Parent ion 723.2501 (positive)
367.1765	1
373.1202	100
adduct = [2M+Na]+
formula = C17H22N2O4S
rdbe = 8
instrument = Bruker timsTOF Pro 2
collision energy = 60 eV
ccs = 269.6
